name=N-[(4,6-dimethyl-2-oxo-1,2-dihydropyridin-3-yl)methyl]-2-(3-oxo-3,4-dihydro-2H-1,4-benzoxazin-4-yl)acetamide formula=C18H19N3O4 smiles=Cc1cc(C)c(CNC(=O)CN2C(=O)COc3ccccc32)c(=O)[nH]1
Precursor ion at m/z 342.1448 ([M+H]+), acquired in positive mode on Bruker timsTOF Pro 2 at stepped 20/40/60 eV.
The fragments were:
strong (>30%): 136.0763 [C8H10NO+]
medium (5-30%): 93.0576 [C6H7N+] 108.0811 [C7H10N+] 246.0915 342.1441 [C18H20N3O4+]
weak (<5%): 84.0809 106.0654 [C7H8N+] 124.0761 [C7H10NO+] 134.0605 [C8H8NO+] 162.0556 [C9H8NO2+] 166.1343 [C9H16N3+] 218.0960
CCS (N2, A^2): 180.4
